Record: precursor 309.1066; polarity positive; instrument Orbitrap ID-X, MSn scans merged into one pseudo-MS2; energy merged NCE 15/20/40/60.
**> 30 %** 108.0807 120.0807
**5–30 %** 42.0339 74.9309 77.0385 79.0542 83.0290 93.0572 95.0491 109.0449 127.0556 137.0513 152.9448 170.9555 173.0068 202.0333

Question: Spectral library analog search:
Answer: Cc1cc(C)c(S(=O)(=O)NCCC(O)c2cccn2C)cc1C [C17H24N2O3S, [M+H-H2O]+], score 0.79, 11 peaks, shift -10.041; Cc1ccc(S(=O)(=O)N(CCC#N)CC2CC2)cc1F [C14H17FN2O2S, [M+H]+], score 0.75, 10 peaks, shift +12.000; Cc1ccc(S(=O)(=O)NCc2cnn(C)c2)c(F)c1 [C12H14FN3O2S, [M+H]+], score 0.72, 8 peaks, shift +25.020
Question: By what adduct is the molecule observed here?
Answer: [M+H-H2O]+
Question: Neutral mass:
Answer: 326.1100
Question: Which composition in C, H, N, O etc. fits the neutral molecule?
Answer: C15H19FN2O3S
Question: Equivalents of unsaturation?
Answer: 7
Question: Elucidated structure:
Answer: Cc1cc(S(=O)(=O)NCCC(O)c2cccn2C)ccc1F
